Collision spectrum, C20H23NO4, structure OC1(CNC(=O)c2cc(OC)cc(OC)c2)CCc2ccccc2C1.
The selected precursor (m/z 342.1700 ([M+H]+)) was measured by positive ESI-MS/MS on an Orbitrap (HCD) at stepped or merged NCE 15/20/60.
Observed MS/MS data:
big peaks, over 30% at m/z 128.0624,143.0856,324.1595.
mid-size peaks, 5 to 30% at m/z 115.0546,151.0753,155.0709,165.0549,194.0812.
